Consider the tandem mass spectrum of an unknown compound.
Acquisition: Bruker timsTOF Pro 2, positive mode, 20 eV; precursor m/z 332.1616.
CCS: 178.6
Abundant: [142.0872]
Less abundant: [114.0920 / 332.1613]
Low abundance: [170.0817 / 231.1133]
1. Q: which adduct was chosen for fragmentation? [M+H]+
2. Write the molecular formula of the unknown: C17H21N3O4
3. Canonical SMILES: O=C(C1CCC(c2nc(-c3cc(C)cc(OC)c3)no2)O1)N(C)C
